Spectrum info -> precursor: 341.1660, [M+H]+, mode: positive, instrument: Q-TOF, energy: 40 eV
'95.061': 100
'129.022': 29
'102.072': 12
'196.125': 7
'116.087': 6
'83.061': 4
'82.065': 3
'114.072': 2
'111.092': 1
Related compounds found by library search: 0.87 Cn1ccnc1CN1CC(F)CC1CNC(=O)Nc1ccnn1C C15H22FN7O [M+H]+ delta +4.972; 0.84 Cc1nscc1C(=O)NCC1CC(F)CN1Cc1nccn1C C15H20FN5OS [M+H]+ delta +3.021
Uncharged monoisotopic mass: 340.1579
Which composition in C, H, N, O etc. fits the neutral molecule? C15H22ClFN6
Which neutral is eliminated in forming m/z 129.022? C10H17FN4
Assigned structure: Cn1ccnc1CN1CC(F)CC1CNCc1c(Cl)cnn1C
